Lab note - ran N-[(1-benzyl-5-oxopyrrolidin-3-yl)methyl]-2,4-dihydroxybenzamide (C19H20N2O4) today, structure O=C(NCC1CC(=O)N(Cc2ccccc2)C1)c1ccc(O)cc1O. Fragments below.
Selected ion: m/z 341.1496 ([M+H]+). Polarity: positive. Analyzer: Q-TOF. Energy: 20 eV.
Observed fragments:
(91.055,11) = C7H7+
(137.024,100) = C7H5O3+
(205.134,95) = C12H17N2O+
(227.071,5)
(231.113,3) = C13H15N2O2+
(341.150,17) = C19H21N2O4+
